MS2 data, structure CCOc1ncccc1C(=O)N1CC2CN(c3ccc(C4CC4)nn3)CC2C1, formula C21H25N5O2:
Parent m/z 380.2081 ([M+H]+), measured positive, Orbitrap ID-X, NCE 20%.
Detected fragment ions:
mz,intensity
150.055,2
231.160,3
259.191,6
352.176,14
380.208,100
